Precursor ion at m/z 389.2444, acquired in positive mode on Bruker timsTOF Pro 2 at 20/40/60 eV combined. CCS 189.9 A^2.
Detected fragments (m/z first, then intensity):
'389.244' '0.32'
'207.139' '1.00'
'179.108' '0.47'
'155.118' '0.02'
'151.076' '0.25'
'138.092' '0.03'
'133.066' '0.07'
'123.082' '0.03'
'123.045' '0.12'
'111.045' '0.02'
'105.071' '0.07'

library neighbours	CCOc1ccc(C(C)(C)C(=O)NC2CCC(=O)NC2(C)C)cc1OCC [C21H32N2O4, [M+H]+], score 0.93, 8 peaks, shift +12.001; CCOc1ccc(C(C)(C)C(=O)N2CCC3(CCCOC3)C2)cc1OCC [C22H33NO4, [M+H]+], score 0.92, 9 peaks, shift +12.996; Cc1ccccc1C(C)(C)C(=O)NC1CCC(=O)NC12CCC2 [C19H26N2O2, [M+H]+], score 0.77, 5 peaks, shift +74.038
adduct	[M+H]+
candidate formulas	C22H32N2O4 (+2.4 ppm), C16H33N6O3P (+5.0 ppm), C22H35ClF2O (+6.9 ppm), C25H34ClF (+9.8 ppm); 45 CHNOPSFCl formulas within 10 ppm
formula	C22H32N2O4
fragments	207.139 C13H19O2+; 179.108 C11H15O2+; 151.076 C9H11O2+; 133.066 C9H9O+; 123.082 C8H11O+; 105.071 C8H9+
rdbe	8
groups	amide, lactam, benzene ring
smiles	CCOc1ccc(C(C)(C)C(=O)NC2CCC(=O)NC23CCC3)cc1OCC
